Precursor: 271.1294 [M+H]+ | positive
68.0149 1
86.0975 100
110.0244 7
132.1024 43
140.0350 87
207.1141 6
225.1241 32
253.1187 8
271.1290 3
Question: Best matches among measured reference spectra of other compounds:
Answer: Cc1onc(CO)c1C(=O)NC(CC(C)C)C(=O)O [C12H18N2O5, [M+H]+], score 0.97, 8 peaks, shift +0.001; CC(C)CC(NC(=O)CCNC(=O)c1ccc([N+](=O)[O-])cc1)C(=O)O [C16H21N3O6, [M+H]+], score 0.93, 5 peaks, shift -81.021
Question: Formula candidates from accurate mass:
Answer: C18H16F2 (+0.4 ppm), C12H18N2O5 (+2.0 ppm), C12H18F4O2 (-8.0 ppm), C11H19N4O2P (-9.0 ppm); 22 CHNOPSFCl formulas within 10 ppm
Question: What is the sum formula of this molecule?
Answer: C12H18N2O5
Question: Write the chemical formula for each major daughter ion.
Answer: 253.1187 C12H17N2O4+, 225.1241 C11H17N2O3+, 140.0350 C6H6NO3+, 132.1024 C6H14NO2+, 86.0975 C5H12N+
Question: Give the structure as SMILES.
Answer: CCCCC(NC(=O)c1c(CO)noc1C)C(=O)O
Question: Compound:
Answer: 2-{[3-(hydroxymethyl)-5-methyl-1,2-oxazol-4-yl]formamido}hexanoic acid
Question: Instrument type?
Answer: Bruker timsTOF Pro 2
Question: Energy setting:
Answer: 20 eV
Question: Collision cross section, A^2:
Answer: 162.5
